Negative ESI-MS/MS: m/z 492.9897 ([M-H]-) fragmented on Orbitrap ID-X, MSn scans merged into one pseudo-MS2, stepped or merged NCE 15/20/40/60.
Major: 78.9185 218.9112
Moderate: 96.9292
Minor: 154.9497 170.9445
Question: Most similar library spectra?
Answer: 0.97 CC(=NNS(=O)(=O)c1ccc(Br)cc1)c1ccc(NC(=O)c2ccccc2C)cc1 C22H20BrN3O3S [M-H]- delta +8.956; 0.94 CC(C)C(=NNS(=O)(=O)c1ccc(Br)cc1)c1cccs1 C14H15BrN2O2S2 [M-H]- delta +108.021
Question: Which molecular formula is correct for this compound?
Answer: C20H19BrN2O4S2
Question: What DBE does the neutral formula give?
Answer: 12
Question: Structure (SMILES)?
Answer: COc1ccc(C=NNS(=O)(=O)c2ccc(Br)cc2)cc1CSCc1ccco1
